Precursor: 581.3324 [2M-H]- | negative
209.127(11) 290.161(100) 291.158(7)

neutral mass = 291.1695
formula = C14H21N5O2
instrument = Bruker timsTOF Pro 2
collision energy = 40 eV
ccs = 237.1
